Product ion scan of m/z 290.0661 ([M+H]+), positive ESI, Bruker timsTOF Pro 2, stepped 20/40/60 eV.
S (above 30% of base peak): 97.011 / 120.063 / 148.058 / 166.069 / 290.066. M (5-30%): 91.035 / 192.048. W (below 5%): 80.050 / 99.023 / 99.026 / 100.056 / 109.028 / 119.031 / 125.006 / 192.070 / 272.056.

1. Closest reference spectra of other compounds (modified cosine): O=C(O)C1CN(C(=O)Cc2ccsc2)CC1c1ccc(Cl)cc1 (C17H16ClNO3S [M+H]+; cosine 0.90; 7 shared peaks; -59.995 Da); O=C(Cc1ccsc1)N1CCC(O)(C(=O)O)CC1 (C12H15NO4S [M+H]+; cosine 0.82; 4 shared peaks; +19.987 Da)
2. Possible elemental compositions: C12H13F2NO3S (+1.4 ppm), C9H18Cl2FN3S (+2.0 ppm), C9H20ClNO3S2 (+5.2 ppm), C12H10F3NO4 (+9.1 ppm); 43 CHNOPSFCl formulas within 10 ppm
3. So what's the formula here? C12H13F2NO3S
4. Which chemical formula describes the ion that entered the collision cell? C12H14F2NO3S+
5. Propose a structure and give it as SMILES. O=C(O)C1CN(C(=O)Cc2cccs2)CC1C(F)F
